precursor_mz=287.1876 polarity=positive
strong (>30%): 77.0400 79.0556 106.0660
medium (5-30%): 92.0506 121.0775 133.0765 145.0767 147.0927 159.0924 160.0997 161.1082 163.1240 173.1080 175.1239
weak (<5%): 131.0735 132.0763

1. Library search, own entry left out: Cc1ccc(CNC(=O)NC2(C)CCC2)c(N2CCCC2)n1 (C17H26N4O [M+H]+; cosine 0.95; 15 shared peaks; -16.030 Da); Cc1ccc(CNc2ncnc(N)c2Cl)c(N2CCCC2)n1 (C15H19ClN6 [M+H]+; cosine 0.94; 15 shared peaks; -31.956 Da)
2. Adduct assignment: [M+H]+
3. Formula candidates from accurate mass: C13H23FN4O2 (-0.6 ppm), C14H27N2O2P (-2.4 ppm), C16H22N4O (+3.4 ppm), C10H24F2N4O3 (-4.6 ppm); 11 CHNOPSFCl formulas within 10 ppm
4. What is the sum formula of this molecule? C16H22N4O
5. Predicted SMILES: CC#CCNC(=O)NCc1ccc(C)nc1N1CCCC1
6. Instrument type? Bruker timsTOF Pro 2
7. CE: 60 eV
